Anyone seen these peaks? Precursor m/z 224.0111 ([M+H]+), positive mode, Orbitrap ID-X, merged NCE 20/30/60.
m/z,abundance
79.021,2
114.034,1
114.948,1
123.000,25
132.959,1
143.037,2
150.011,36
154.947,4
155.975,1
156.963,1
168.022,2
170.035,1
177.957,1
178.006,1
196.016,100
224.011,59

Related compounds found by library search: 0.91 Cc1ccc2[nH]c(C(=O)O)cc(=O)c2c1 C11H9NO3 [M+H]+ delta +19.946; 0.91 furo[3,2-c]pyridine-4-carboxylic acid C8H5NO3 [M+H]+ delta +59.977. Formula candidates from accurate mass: C10H6ClNO3 (+0.9 ppm), C8H8ClF2NS (+1.9 ppm), C8H2FN3O4 (+4.0 ppm), C7H7ClFNO4 (-4.2 ppm); 12 CHNOPSFCl formulas within 5 ppm. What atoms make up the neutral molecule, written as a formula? C10H6ClNO3. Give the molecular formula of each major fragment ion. 196.016 C9H7ClNO2+; 150.011 C8H5ClN+. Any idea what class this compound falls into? Quinoline carboxylic acids. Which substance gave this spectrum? 7-Chlorokynurenic acid. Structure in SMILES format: O=C(O)c1cc(=O)c2ccc(Cl)cc2[nH]1.
